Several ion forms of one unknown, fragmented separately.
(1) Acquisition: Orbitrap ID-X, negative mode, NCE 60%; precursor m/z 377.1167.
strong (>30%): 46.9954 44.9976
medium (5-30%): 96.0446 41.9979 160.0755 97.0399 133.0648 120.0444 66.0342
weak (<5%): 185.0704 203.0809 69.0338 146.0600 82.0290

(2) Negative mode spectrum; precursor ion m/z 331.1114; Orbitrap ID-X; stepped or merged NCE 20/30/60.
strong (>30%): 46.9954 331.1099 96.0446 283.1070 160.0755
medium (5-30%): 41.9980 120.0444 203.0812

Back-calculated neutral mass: 332.1185 from 377.1167 as [M+HCOO]-, 332.1187 from 331.1114 as [M-H]-.
Top-ranked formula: C17H20N2O3S. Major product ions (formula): from the [M-H]- precursor, 283.1070 C16H15N2O3-, 160.0755 C10H10NO-, 96.0446 C5H6NO-, 46.9954 CH3S-, 41.9980 CNO-. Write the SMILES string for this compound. CSCCC(NC(=O)c1ccccc1)C(=O)NCc1ccco1.
